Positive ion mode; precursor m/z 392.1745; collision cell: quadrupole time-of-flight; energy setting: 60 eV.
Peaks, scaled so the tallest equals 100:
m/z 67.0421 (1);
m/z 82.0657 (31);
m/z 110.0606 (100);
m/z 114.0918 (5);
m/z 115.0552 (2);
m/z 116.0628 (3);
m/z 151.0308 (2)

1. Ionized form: [M+H]+
2. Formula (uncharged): C20H26ClN3O3
3. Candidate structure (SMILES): c1ccc(C2(C(=O)NC3CC(=O)N(CCN4CCOCC4)C3)CC2)cc1Cl
4. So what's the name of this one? 1-(3-chlorophenyl)-N-{1-[2-(morpholin-4-yl)ethyl]-5-oxopyrrolidin-3-yl}cyclopropane-1-carboxamide
